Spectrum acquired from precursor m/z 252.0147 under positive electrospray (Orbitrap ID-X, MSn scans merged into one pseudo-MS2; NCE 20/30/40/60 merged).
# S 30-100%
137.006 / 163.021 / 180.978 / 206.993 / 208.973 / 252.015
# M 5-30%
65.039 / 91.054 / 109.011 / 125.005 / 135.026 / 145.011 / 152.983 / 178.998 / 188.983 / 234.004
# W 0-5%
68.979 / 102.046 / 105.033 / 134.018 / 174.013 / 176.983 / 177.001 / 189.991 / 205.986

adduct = [M+H]+
formula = C11H9NO2S2
groups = lactam; phenol; thioether; benzene ring; thiophene
smiles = O=C1NCCSc2c1sc1ccc(O)cc21
name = kb NB 142-70
